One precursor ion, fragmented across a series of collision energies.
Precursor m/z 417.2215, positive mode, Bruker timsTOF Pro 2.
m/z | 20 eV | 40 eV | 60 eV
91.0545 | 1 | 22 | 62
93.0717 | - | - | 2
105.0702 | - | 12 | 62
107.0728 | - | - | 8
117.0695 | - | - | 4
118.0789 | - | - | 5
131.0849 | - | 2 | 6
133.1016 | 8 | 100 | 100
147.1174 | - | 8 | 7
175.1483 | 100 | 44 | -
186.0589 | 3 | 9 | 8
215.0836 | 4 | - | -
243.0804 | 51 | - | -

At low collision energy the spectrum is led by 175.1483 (C13H19+); at high energy, 133.1016 (C10H13+) takes over.
{"adduct": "[M+H]+", "fragments": "175.1483 C13H19+; 133.1016 C10H13+; 105.0702 C8H9+; 91.0545 C7H7+", "formula": "C23H32N2O3S", "smiles": "Cc1ccc(S(C)(=O)=O)cc1NC(=O)CNC(c1ccc(C(C)C)cc1)C(C)C"}
